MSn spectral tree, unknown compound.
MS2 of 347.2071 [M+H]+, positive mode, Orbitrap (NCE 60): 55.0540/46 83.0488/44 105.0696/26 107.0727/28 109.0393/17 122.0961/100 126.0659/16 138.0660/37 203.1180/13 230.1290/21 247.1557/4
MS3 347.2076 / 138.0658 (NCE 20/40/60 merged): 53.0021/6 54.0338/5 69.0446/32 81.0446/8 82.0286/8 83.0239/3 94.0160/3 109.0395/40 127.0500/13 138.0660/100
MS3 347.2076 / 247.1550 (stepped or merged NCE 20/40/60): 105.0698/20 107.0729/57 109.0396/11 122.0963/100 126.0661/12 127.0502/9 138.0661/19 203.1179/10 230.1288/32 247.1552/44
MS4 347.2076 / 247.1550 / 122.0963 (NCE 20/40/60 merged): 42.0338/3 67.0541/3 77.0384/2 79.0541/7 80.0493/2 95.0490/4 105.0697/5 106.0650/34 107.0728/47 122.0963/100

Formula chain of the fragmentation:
C18H27N4O3+, minus C12H19NO2 gives C6H8N3O+
C18H27N4O3+, minus C5H8O2 gives C13H19N4O+, minus C5H7N3O gives C8H12N+
{"formula": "C18H26N4O3", "smiles": "COc1ccnc(NCC23CC(NC(=O)C4CC4C)(C2)C(C)(C)O3)n1"}
